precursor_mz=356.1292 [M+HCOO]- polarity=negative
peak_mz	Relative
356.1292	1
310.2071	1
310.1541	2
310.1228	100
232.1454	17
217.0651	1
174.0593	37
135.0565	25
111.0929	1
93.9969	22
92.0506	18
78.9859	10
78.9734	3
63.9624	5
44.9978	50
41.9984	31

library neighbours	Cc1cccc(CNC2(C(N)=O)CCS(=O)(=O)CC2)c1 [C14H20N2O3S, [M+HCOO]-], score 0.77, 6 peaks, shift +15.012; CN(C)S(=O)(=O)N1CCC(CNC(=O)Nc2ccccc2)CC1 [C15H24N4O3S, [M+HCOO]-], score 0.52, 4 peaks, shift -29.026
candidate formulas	C14H21N3O3S (+2.0 ppm), C12H26NO4PS (-3.3 ppm), C13H26ClNO3S (-3.8 ppm), C17H17F4N (+4.1 ppm); 19 CHNOPSFCl formulas within 5 ppm
formula	C14H21N3O3S
diagnostic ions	41.9984 = cyanate
smiles	C1CN(S(C)(=O)=O)CCC1CNC(=O)c1cccnc1C
instrument	Orbitrap ID-X, MSn scans merged into one pseudo-MS2
collision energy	NCE 15/20/40/60 merged
